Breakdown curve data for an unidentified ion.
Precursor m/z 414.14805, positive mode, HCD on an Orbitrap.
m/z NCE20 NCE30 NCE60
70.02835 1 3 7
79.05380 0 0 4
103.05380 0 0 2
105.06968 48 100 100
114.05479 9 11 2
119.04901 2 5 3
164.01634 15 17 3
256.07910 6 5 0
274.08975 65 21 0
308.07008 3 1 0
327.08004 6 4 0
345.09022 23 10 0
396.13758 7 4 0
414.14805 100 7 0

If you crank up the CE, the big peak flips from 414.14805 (C21H24N3O4S+) to 105.06968 (C8H9+).
{"adduct": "[M+H]+", "formula": "C21H23N3O4S", "smiles": "Cc1cccc(CN2N=C(C(=O)N3CCOCC3)S(=O)(=O)c3ccc(C)cc32)c1"}
